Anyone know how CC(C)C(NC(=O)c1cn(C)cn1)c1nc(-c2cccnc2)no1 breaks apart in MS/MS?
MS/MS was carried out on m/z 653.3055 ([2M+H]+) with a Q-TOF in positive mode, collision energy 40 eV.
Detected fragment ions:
109.0415,10 [C5H5N2O+]  120.0567,5 [C6H6N3+]  180.1166,24  309.1445,10 [C16H17N6O+]  327.1556,100 [C16H19N6O2+]
